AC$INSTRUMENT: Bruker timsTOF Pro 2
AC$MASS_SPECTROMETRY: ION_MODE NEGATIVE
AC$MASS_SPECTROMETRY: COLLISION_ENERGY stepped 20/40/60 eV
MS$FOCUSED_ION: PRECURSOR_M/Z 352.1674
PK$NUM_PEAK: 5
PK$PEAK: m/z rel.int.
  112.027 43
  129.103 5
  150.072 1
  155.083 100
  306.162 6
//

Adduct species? [M+HCOO]-
Molecular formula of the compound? C16H22FN3O2
Structure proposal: CNC(=O)C(NC(=O)NC1CC1c1ccc(F)cc1)C(C)C
Record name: 2-({[(1R,2S)-2-(4-fluorophenyl)cyclopropyl]carbamoyl}amino)-N,3-dimethylbutanamide
